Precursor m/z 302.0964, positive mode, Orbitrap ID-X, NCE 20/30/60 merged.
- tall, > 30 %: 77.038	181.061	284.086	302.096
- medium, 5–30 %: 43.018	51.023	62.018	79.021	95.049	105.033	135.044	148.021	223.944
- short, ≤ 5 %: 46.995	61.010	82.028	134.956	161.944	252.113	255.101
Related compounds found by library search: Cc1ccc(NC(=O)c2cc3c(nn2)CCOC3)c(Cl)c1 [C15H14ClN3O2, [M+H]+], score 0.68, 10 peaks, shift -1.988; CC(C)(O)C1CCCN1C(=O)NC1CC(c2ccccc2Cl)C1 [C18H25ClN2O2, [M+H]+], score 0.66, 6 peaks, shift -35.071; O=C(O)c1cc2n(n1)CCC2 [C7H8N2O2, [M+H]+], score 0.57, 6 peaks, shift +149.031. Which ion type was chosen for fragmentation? [M+H]+. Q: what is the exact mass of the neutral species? 301.0885. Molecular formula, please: C15H15N3O2S. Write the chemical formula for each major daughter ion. 284.086 C15H14N3OS+, 148.021 C8H6NS+, 105.033 C7H5O+, 77.038 C6H5+, 43.018 C2H3O+. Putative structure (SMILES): CSc1ccccc1NC(=O)c1cc2c(nn1)CCOC2.
